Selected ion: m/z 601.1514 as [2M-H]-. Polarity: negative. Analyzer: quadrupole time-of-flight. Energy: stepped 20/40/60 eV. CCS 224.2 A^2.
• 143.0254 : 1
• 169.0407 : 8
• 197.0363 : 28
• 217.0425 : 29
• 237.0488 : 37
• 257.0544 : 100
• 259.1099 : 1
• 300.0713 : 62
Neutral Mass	301.0787
Formula	C11H10F3N5O2
Fragments	300.0713 C11H9F3N5O2-
Smiles	O=C(CCC(F)(F)F)Nc1ccc(-n2nn[nH]c2=O)cc1
Name	4,4,4-trifluoro-N-[4-(5-oxo-4,5-dihydro-1H-1,2,3,4-tetrazol-1-yl)phenyl]butanamide
